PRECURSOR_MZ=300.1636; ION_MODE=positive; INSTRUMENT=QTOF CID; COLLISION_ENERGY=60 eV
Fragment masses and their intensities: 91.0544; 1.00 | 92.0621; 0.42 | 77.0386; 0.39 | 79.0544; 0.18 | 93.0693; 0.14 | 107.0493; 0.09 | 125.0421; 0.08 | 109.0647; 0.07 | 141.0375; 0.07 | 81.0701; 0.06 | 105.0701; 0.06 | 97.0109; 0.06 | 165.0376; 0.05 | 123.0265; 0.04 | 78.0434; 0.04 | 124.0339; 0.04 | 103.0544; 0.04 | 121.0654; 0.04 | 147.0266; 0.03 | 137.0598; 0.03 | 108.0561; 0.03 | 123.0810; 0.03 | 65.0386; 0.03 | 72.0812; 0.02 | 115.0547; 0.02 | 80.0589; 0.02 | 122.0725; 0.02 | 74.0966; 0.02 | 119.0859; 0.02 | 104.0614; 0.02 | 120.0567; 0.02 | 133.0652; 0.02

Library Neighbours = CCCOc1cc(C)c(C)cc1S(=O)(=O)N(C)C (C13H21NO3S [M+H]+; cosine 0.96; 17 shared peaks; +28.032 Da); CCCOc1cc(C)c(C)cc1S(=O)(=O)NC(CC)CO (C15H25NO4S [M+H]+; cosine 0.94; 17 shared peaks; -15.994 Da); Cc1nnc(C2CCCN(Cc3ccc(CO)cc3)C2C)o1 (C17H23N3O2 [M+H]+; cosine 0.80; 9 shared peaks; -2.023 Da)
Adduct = [M+H]+
Neutral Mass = 299.1555
Candidate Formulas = C12H26FNO4S (-1.1 ppm), C10H20F3N5O2 (-2.0 ppm), C15H25NO3S (+2.7 ppm), C12H24ClF2N3O (-4.3 ppm); 18 CHNOPSFCl formulas within 10 ppm
Formula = C15H25NO3S
Diagnostic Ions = 77.0386 = phenyl
Groups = sulfonamide, benzene ring
Smiles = CCCOc1cc(C)c(C)cc1S(=O)(=O)N(CC)CC
